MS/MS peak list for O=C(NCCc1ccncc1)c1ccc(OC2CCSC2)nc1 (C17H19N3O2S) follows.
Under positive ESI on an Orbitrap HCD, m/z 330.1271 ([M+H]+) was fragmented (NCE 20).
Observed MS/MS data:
> 87.026 (0.17) = C4H7S+
> 106.065 (1.00) = C7H8N+
> 192.084 (0.16)
> 330.127 (0.16) = C17H20N3O2S+
